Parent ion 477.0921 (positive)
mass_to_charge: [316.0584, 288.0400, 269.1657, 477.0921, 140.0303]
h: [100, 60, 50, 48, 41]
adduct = [M+H]+
neutral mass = 476.0852
candidate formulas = C25H15ClF2N4O2 (-0.7 ppm), C15H21ClF3N4O6P (+1.9 ppm), C22H24ClF3O2S2 (-2.1 ppm), C13H27ClF2N2O8S2 (-3.6 ppm); 243 CHNOPSFCl formulas within 5 ppm
formula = C25H15ClF2N4O2
fragments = 140.0303 C7H4F2N+
rdbe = 19
smiles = O=C(O)c1ccc(Nc2ncc3c(n2)-c2ccc(Cl)cc2C(c2c(F)cccc2F)=NC3)cc1
instrument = Orbitrap ID-X
collision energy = NCE 45
